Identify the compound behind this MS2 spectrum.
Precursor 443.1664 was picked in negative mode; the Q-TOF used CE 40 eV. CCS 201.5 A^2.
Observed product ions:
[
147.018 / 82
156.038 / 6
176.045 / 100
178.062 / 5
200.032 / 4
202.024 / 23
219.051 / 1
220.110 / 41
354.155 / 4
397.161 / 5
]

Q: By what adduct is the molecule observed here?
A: [M+HCOO]-
Q: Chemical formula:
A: C17H21F3N6O2
Q: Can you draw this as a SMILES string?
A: CC(C)n1cc(C2OCCC2NC(=O)NCc2cnc(C(F)(F)F)nc2)cn1
